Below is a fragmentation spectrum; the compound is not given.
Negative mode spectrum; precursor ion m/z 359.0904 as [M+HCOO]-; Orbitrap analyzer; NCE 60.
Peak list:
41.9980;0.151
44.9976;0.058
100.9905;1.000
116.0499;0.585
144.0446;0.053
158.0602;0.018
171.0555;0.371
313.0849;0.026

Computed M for [M+HCOO]-: 359.0904 - 44.9982 = 314.0922
Mass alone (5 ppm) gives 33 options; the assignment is C16H15ClN4O, error -4.0 ppm, RDBE 11.
Formulas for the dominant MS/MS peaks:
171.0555 C10H7N2O-, loss of C7H9ClN2O2
144.0446 C9H6NO-, loss of C8H10ClN3O2
116.0499 C8H6N-, loss of C9H10ClN3O3
100.9905 C3H2ClN2-, loss of C14H14N2O3
41.9980 CNO-, loss of C16H16ClN3O2; cyanate
In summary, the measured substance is c1nn(CC2CN(C(=O)c3cc4ccccc4[nH]3)C2)cc1Cl, of composition C16H15ClN4O.
